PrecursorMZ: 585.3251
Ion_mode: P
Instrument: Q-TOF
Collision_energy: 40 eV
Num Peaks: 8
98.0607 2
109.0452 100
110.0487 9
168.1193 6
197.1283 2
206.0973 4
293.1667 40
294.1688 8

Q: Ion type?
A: [2M+H]+
Q: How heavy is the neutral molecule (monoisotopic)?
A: 292.1587
Q: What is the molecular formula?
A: C16H21FN2O2
Q: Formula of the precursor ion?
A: C32H43F2N4O4+
Q: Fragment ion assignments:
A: 206.0973 C12H13FNO+; 109.0452 C7H6F+
Q: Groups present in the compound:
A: amide, lactam, benzene ring, aryl fluoride
Q: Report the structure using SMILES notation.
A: CC(C)N(Cc1ccc(F)cc1)C(=O)C1CCCC(=O)N1
